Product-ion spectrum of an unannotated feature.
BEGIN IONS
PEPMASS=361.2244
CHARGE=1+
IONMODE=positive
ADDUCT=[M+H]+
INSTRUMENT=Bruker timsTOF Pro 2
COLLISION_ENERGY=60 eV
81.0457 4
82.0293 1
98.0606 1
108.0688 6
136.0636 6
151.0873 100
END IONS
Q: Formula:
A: C19H28N4O3
Q: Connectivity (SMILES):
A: CC(C)c1cc(C(=O)N2C(C(=O)N3CCCC3)CC3OCCC32)n(C)n1
